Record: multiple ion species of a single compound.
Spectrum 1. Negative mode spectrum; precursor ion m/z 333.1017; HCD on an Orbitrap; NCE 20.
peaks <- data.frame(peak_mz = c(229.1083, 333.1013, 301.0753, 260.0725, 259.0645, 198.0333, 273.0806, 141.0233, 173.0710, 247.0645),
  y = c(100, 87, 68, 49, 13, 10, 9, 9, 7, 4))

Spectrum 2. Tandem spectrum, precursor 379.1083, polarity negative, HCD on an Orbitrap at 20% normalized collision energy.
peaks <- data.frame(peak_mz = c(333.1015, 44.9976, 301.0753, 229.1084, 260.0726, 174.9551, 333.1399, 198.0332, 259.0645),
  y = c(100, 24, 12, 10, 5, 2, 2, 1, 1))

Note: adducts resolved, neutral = 334.1090 from 333.1017 as [M-H]-; 334.1101 from 379.1083 as [M+HCOO]-.
formula: C15H18N4O3S
fragments: from the [M-H]- precursor, 301.0753 C14H13N4O2S-, 273.0806 C13H13N4OS-, 259.0645 C12H11N4OS-, 229.1083 C12H13N4O-, 198.0333 C7H8N3O2S-
smiles: COC(=O)CSc1nnc(CNC(=O)c2cccc(C)c2)n1C
